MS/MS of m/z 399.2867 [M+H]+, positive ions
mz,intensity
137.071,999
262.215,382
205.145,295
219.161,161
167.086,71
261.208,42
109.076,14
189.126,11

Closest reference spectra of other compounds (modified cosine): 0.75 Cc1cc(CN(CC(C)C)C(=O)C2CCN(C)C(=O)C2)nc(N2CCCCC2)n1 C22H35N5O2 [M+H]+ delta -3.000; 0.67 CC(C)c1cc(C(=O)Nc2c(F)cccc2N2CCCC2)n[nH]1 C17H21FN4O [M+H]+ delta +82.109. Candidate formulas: C22H34N6O (0.0 ppm), C24H37F3O (-0.6 ppm), C21H38F4O2 (-3.4 ppm); 14 CHNOPSFCl formulas within 5 ppm. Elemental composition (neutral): C22H34N6O. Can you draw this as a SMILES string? C(C(C)C)N(Cc1cc(C)nc(N2CCCCC2)n1)C(=O)c1cn(C)nc1CC. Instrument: Orbitrap ID-X. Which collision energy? NCE 45.
